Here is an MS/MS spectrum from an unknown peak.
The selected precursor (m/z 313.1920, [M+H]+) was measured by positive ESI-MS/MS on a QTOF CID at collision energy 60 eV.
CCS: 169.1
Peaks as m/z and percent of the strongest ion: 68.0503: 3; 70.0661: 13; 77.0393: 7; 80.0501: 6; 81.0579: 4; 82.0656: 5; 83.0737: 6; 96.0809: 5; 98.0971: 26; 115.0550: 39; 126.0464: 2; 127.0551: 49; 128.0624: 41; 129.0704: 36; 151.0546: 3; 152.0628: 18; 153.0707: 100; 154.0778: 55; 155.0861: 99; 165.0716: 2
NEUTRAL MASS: 312.1838
PRECURSOR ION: C19H25N2O2+
FORMULA: C19H24N2O2
GROUPS: alcohol; urea; benzene ring
SMILES: CN(CC1(CO)CC1)C(=O)NCCc1cccc2ccccc12
